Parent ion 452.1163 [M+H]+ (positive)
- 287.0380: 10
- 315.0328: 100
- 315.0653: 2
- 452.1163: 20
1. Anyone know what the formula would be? C24H19ClFN3O3
2. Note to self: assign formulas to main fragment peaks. 315.0328 C16H9ClFN2O2+, 287.0380 C15H9ClFN2O+
3. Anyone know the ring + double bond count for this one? 16
4. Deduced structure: CCOc1ccccc1NC(=O)Cn1c(=O)nc(-c2ccccc2F)c2cc(Cl)ccc21
5. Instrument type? Orbitrap ID-X
6. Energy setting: 20% (normalized)
